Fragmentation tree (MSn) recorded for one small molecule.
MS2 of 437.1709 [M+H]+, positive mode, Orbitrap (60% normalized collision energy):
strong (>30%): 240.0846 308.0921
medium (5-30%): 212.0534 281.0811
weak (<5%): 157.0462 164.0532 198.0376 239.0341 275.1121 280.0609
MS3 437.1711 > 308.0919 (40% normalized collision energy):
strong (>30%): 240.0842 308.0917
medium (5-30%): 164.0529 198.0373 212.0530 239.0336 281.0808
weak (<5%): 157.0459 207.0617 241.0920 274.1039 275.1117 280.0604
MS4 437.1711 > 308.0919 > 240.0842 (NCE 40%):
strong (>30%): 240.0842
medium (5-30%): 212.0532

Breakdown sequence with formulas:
C22H27F2N2O3S+ -(C6H11NO2)-> C16H16F2NOS+
{"formula": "C22H26F2N2O3S", "smiles": "CC(=O)Nc1sc2c(c1C(c1ccc(OC(F)F)cc1)N1CCOCC1)CCCC2"}
